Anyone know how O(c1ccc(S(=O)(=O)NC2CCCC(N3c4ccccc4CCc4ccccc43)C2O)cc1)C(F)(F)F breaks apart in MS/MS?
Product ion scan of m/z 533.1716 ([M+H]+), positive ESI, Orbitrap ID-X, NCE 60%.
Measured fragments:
s (>30%) | 79.0539 97.0645 196.1123
m (5-30%) | 67.0539 69.0696 96.0805 113.0833 118.0649 180.0811 181.0888 189.0272 194.0966 195.1045 224.9835
w (<5%) | 95.0489 179.0315
